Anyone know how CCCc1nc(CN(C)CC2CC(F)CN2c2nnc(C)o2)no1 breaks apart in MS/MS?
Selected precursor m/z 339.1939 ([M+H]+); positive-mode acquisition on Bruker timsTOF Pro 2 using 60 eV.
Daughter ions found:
strong, over 30%:
83.025 114.072 [C6H9FN+] 108.081
medium, 5 to 30%:
113.072 [C5H9N2O+] 94.066 80.050 151.087 82.066 [C5H8N+] 169.090 [C7H10FN4+] 107.074 102.072 [C5H9FN+] 144.070 93.058 108.045 [C6H6NO+] 184.088 [C8H11FN3O+] 148.087 [C8H10N3+]
Ion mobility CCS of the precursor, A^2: 179.9
